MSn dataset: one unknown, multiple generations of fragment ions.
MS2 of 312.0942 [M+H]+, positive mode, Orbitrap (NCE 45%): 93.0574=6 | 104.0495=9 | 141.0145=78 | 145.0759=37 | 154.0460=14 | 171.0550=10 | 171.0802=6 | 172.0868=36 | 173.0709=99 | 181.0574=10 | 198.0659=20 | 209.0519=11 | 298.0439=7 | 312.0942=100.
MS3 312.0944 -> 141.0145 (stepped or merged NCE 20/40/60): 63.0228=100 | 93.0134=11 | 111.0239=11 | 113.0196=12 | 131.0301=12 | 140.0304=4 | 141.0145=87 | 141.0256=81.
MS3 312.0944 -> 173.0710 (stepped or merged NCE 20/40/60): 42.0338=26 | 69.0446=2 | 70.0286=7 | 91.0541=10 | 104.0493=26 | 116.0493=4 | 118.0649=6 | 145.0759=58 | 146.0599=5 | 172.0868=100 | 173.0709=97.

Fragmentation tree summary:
C17H12F2N3O+ -(C10H9N3)-> C7H3F2O+
- Neutral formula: C17H11F2N3O
- Best-matching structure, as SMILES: O=C(Nc1cnc(-c2ccccc2)nc1)c1ccc(F)c(F)c1
